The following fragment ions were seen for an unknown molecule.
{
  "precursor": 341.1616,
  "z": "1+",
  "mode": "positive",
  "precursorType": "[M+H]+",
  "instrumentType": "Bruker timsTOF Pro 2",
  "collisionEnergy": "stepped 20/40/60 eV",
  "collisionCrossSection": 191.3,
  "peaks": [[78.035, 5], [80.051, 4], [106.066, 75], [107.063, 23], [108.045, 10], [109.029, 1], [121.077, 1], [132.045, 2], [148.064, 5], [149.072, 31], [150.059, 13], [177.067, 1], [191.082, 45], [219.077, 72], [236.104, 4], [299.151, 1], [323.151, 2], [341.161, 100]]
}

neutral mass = 340.1535
fragments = 219.077 C11H11N2O3+; 191.082 C10H11N2O2+; 149.072 C8H9N2O+; 148.064 C8H8N2O+; 106.066 C7H8N+
formula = C18H20N4O3
rdbe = 11
groups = amide, benzene ring, pyridine
smiles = N(C(C)=O)c1cc(NC(C)=O)cc(C(=O)NCCc2ccccn2)c1
